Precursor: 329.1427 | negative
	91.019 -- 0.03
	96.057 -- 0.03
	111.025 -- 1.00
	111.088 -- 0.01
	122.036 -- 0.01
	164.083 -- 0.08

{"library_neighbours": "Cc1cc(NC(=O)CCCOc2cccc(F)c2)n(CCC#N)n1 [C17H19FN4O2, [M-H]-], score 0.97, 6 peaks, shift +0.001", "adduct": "[M-H]-", "formula": "C17H19FN4O2", "fragments": "164.083 C8H10N3O-; 111.025 C6H4FO-; 96.057 C4H6N3-", "smiles": "Cc1cc(NC(=O)CCCOc2ccccc2F)n(CCC#N)n1", "instrument": "Bruker timsTOF Pro 2", "collision_energy": "40 eV", "ccs": "182.8"}
